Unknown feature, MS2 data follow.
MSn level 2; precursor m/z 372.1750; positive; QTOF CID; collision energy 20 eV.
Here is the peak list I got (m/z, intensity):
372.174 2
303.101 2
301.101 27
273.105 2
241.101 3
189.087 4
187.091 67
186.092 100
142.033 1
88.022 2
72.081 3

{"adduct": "[M+H]+", "neutral_mass": "371.1667", "precursor_ion": "C20H26N3O2S+", "fragments": "301.101 C16H17N2O2S+, 241.101 C11H17N2O2S+, 187.091 C8H15N2OS+, 186.092 C12H12NO+", "neutral_losses": "C4H9N (pyrrolidine) to 301.101", "formula": "C20H25N3O2S", "rdbe": "10", "groups": "amide; thioether; benzene ring; indole; pyrrolidine", "smiles": "O=C(C1CSCN1C(=O)CCCc1c[nH]c2ccccc12)N1CCCC1"}
